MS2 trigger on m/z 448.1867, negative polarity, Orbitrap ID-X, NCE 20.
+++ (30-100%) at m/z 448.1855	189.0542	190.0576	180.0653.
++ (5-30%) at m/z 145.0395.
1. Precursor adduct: [M-H]-
2. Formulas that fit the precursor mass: C18H29F6N3OS (+0.9 ppm), C15H28ClF4N7O2 (+2.4 ppm), C25H27N3O5 (-2.4 ppm), C23H26F3N3O3 (+3.0 ppm), C15H30F3N5O5S (+4.5 ppm); 89 CHNOPSFCl formulas within 5 ppm
3. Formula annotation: C25H27N3O5
4. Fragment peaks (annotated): 180.0653 C9H10NO3-; 145.0395 C8H5N2O-
5. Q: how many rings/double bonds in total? 14
6. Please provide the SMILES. O=C(NC(Cc1ccc(O)cc1)C(=O)O)C1CCC(Cn2cnc3ccccc3c2=O)CC1
